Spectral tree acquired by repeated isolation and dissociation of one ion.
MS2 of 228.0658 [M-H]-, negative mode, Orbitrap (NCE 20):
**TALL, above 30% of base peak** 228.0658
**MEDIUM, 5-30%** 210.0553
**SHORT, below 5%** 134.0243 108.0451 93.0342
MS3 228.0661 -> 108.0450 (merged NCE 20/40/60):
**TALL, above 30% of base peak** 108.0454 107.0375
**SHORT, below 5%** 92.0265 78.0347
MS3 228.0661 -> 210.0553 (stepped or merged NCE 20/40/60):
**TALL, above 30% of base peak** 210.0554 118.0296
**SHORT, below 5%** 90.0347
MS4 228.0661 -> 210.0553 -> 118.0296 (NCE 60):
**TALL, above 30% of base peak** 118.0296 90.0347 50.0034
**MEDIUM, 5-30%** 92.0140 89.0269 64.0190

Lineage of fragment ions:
C13H10NO3- -(C7H4O2)-> C6H6NO-
C13H10NO3- -(H2O)-> C13H8NO2- -(C6H4O)-> C7H4NO-
Q: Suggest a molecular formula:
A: C13H11NO3
Q: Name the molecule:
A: osalmid
Q: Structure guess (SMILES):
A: O=C(Nc1ccc(O)cc1)c1ccccc1O
